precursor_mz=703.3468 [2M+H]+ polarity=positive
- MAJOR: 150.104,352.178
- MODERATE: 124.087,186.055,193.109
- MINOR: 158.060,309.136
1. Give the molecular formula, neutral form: C19H21N5O2
2. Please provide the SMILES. Cc1nc(-c2ccccc2)oc1C(=O)NC(C)c1nnc2n1CCCC2
3. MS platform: Bruker timsTOF Pro 2
4. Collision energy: 60 eV
5. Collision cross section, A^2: 258.6
